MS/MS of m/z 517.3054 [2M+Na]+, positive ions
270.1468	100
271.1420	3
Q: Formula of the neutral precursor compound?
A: C15H21NO2
Q: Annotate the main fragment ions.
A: 270.1468 C15H21NNaO2+
Q: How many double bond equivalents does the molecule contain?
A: 6
Q: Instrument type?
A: Bruker timsTOF Pro 2
Q: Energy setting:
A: stepped 20/40/60 eV
Q: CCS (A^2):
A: 222.8
